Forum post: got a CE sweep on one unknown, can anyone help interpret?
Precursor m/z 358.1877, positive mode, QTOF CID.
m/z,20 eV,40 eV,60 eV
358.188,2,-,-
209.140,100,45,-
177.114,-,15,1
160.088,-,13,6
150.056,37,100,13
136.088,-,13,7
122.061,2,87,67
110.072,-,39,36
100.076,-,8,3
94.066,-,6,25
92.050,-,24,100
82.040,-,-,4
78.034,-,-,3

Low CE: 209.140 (C10H17N4O+) most intense. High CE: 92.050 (C6H6N+) most intense.
ADDUCT: [M+H]+
FRAGMENTS: 209.140 C10H17N4O+, 177.114 C9H13N4+, 160.088 C9H10N3+, 150.056 C8H8NO2+, 136.088 C7H10N3+, 122.061 C7H8NO+, 110.072 C5H8N3+, 94.066 C6H8N+
FORMULA: C18H23N5O3
SMILES: COC1CC(c2nc(C3CC3)n[nH]2)N(C(=O)Cn2cccc(C)c2=O)C1
